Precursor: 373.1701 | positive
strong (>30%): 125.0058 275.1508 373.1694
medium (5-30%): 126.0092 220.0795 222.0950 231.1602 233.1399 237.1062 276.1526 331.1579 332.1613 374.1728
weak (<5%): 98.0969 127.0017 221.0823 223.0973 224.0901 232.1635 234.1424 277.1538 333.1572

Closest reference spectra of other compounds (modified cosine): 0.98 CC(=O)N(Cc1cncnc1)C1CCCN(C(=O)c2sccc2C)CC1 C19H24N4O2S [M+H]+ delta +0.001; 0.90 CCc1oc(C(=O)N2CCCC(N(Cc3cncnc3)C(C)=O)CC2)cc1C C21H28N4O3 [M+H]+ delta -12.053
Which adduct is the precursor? [M+H]+
What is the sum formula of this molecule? C19H24N4O2S
Assign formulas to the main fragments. 331.1579 C17H23N4OS+; 275.1508 C14H19N4O2+; 231.1602 C13H19N4+; 222.0950 C12H16NOS+; 125.0058 C6H5OS+
Which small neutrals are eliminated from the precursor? C2H2O (ketene) to 331.1579
Can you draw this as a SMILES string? CC(=O)N(Cc1cncnc1)C1CCCN(C(=O)c2ccc(C)s2)CC1
Instrument: Bruker timsTOF Pro 2
Energy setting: 20 eV
CCS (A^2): 188.4
